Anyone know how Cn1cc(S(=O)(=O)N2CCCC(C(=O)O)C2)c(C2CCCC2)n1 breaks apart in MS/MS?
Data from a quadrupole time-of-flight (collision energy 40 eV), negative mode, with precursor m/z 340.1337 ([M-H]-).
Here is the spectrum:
{"mz": 79.980, "i": 2.3}(H2NO2S-)  {"mz": 133.010, "i": 7.2}  {"mz": 213.070, "i": 36.9}(C9H13N2O2S-)  {"mz": 228.080, "i": 100.0}(C9H14N3O2S-)  {"mz": 296.143, "i": 41.3}(C14H22N3O2S-)
CCS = 188.4
